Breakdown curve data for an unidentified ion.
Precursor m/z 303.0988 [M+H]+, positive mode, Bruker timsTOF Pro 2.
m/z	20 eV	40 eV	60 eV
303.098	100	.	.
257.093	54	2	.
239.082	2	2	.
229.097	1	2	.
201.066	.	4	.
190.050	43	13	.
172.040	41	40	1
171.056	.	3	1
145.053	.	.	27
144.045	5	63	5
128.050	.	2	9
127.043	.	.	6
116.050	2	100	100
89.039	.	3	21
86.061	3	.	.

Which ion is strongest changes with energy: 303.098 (C15H15N2O5+) at the low end, 116.050 (C8H6N+) at the high end.
Peak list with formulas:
257.093 C14H13N2O3+; 172.040 C10H6NO2+; 145.053 C9H7NO+; 144.045 C9H6NO+; 116.050 C8H6N+
Neutral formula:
C15H14N2O5
Annotation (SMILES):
O=C(NC1CCOC1C(=O)O)c1cc(O)nc2ccccc12
